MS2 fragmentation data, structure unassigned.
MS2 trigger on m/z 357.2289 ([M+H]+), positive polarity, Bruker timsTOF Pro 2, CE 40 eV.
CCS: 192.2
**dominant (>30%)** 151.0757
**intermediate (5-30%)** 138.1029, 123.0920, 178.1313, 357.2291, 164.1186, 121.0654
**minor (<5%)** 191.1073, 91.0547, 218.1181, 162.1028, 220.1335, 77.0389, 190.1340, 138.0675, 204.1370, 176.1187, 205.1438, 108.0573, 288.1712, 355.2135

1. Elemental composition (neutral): C20H28N4O2
2. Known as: N-{1-[(3,5-dimethoxyphenyl)methyl]pyrrolidin-3-yl}-6-ethyl-2-methylpyrimidin-4-amine
3. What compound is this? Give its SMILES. CCc1cc(NC2CCN(Cc3cc(OC)cc(OC)c3)C2)nc(C)n1
